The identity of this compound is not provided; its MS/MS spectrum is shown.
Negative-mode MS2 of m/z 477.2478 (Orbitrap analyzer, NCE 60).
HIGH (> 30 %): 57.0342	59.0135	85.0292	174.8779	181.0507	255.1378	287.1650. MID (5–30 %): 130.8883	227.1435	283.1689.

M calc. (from [M-H]-): 477.2478 + 1.0073 = 478.2551 Da
The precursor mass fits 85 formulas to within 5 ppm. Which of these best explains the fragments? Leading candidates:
C27H39FO4S -0.5 ppm, 81%
C22H34N6O6 +2.3 ppm, 81%
C26H38O8 -3.3 ppm, 81%
Parsimony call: C26H38O8 (-3.3 ppm, RDBE 8) beats C22H34N6O6, which covers the fragments equally but needs more heteroatom kinds.
Formulas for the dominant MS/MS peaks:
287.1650 C18H23O3-, loss of C8H14O5
283.1689 C19H23O2-, loss of C7H14O6
255.1378 C17H19O2-, loss of C9H18O6
181.0507 C9H9O4-, loss of C17H28O4
85.0292 C4H5O2-, loss of C22H32O6
59.0135 C2H3O2-, loss of C24H34O6; acetate or sugar cross-ring ion
57.0342 C3H5O-, loss of C23H32O7
Portions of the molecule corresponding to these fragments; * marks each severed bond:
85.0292 *C(*)(C)C(=O)OC
57.0342 *C(C)(C)O
ID: C=C1CC2C(C)(CCC(=O)O)C(C(C)(C)O)CCC2(C)C2C(=O)OC(C)(C(=O)OC)C(=O)C12C  FORMULA: C26H38O8
Class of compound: Steroids and steroid derivatives / Steroid acids
